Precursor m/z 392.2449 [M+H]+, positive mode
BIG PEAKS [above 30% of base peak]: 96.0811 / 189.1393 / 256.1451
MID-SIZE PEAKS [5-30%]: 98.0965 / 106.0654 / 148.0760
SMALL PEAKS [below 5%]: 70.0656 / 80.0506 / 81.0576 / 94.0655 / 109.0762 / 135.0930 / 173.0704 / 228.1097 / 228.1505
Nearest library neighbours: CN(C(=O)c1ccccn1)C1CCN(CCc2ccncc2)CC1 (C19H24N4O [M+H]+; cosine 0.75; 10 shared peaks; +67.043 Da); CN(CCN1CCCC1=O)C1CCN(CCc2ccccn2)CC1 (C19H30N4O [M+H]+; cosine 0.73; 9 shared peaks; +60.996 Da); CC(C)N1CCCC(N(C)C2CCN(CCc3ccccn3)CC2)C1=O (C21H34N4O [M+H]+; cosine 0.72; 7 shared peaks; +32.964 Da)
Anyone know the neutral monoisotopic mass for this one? 391.2372
Candidate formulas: C23H29N5O (+1.1 ppm), C20H30FN5O2 (-1.9 ppm), C11H32F2N9O2P (-2.1 ppm), C22H33NO5 (+4.5 ppm), C17H31F2N5O3 (-4.8 ppm); 32 CHNOPSFCl formulas within 10 ppm
Provide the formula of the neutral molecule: C23H29N5O
What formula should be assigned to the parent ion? C23H30N5O+
Main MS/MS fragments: 256.1451 C15H18N3O+, 189.1393 C12H17N2+, 96.0811 C6H10N+
Substructures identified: tertiary amine; pyridine; piperidine; pyrimidine
Structure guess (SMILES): Cc1cccn2c(=O)cc(CN(C)C3CCN(CCc4ccncc4)CC3)nc12
Which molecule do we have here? 9-methyl-2-{[methyl({1-[2-(pyridin-4-yl)ethyl]piperidin-4-yl})amino]methyl}-4H-pyrido[1,2-a]pyrimidin-4-one
Instrument: Bruker timsTOF Pro 2
Energy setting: 40 eV
Collision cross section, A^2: 190.9
